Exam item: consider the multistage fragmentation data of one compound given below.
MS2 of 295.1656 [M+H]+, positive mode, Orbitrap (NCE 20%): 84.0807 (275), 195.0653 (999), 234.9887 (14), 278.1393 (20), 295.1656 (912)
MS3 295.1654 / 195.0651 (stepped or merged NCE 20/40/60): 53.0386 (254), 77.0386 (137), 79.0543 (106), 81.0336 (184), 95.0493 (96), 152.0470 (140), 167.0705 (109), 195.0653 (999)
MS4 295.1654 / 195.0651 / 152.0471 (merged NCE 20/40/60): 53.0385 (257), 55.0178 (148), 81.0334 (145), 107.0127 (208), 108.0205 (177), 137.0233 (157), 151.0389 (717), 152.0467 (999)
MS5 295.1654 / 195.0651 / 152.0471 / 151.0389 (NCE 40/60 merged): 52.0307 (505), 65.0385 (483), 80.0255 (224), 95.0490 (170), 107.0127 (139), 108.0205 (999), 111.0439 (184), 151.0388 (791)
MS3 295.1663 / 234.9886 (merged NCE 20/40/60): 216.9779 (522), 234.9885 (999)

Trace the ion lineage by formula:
C15H23N2O4+, minus C5H12N2 gives C10H11O4+, minus C2H3O gives C8H8O3+, minus H gives C8H7O3+
Question: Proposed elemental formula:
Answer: C15H22N2O4
Question: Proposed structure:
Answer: COc1cc(C(=O)NC2CCCNC2)cc(OC)c1OC
Question: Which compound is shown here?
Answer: troxipide
